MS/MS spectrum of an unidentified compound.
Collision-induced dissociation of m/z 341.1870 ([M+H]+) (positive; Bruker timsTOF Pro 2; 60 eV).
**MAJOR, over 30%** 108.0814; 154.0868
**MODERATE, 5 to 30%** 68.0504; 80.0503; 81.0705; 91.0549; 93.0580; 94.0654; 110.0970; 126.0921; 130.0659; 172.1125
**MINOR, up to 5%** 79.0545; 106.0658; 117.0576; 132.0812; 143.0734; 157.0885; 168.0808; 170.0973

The [M+H]+ assignment implies a neutral mass of 341.1870 - 1.0073 = 340.1797 Da.
Searched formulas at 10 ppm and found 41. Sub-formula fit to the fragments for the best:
C17H25FN2O4 -0.3 ppm, 94%
C20H24N2O3 +3.0 ppm, 94%
C14H25N6O2P +6.1 ppm, 94%
Rather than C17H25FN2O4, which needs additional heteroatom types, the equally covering C20H24N2O3 is selected (+3.0 ppm, RDBE 10).
Annotated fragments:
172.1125 C12H14N+, loss of C8H11NO3
154.0868 C8H12NO2+, loss of C12H13NO
126.0921 C7H12NO+, loss of C13H13NO2
110.0970 C7H12N+, loss of C13H13NO3
108.0814 C7H10N+, loss of C13H15NO3
93.0580 C6H7N+, loss of C14H18NO3
81.0705 C6H9+, loss of C14H16N2O3
80.0503 C5H6N+, loss of C15H19NO3
68.0504 C4H6N+, loss of C16H19NO3
Substructures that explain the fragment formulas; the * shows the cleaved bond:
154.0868 *C1CCC(C(=O)O)N1C1CC1
110.0970 *C1CCC(*)N1C1CC1
108.0814 *C1CCC(*)N1C1CC1
These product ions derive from O=C(O)C1CCC(C(=O)N2CC3(CCC3)c3ccccc32)N1C1CC1, molecular formula C20H24N2O3.
